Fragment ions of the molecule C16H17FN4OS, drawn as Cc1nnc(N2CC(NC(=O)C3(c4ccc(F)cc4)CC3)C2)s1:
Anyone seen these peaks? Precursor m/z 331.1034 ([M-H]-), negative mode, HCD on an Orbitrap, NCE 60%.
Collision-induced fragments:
m/z 57.9751  100; 99.0016  49; 67.0296  45; 41.9980  42
